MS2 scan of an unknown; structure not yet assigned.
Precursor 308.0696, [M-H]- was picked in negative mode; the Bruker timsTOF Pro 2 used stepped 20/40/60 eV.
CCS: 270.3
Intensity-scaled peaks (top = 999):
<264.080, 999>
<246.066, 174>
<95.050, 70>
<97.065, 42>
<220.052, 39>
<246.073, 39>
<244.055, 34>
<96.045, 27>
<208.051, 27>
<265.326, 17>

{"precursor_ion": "C15H15ClNO4-", "neutral_losses": "CO2 (carbon dioxide) to 264.080", "formula": "C15H16ClNO4", "groups": "carboxylic acid, amide, benzene ring, aryl chloride", "smiles": "O=C(O)C(NC(=O)C1CC2CCC1O2)c1ccc(Cl)cc1"}
